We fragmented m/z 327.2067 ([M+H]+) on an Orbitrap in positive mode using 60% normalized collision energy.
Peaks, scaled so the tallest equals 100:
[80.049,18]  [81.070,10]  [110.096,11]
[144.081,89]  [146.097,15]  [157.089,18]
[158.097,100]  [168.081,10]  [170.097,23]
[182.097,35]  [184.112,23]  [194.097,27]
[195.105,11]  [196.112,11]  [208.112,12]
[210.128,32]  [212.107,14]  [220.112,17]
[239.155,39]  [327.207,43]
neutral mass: 326.1994
precursor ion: C20H27N2O2+
fragments: 239.155 C16H19N2+; 210.128 C15H16N+; 194.097 C14H12N+; 184.112 C13H14N+; 182.097 C13H12N+; 170.097 C12H12N+; 158.097 C11H12N+; 144.081 C10H10N+
formula: C20H26N2O2
rdbe: 9
class: Alkaloids and derivatives / Ajmaline-sarpagine alkaloids
np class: Alkaloids > Tryptophan alkaloids > Corynanthe type
groups: alcohol, tertiary amine, aniline nitrogen, benzene ring, piperidine
smiles: CCC1C2CC3C4N(C)c5ccccc5C45CC(C2C5O)N3C1O
name: Aritmina
main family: Apocynaceae
